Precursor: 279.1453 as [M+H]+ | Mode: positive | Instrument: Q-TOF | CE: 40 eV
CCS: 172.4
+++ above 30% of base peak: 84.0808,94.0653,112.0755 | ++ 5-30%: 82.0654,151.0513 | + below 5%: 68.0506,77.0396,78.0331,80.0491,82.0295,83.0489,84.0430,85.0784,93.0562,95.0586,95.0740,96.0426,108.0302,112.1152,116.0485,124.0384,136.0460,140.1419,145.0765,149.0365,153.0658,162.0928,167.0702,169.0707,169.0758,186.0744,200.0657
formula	C13H18N4O3
smiles	COc1ncc(NC(=O)C2CCNCC2)cc1C(N)=O
